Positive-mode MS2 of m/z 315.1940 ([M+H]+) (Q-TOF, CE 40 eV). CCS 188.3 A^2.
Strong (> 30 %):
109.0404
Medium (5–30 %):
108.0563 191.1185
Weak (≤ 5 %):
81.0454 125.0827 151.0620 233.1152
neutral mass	314.1855
fragments	191.1185 C11H15N2O+; 109.0404 C5H5N2O+; 108.0563 C5H6N3+
formula	C16H22N6O
smiles	Cc1c(C(=O)NCc2cncnc2N)cnn1C1CCCCC1
